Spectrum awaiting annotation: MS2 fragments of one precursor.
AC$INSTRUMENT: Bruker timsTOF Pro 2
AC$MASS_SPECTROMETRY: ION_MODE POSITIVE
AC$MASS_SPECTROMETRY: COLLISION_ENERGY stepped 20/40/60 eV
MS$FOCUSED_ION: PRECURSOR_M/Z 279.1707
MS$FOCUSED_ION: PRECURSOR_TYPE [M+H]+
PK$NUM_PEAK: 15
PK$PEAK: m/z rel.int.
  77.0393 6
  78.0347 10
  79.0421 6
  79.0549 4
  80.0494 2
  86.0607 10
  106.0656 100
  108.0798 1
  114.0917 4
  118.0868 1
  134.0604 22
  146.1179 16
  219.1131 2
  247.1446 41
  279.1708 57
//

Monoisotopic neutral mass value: 278.1630
Precursor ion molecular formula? C15H23N2O3+
For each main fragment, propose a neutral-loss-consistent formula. 247.1446 C14H19N2O2+; 134.0604 C8H8NO+; 106.0656 C7H8N+
Can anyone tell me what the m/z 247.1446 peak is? C14H19N2O2+
Which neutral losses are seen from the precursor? CH4O (methanol) to 247.1446
Top-ranked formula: C15H22N2O3
How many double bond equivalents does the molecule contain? 6
What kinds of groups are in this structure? amide, methoxy, pyridine, morpholine
Annotated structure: COCCC1COCCN1C(=O)C(C)c1cccnc1
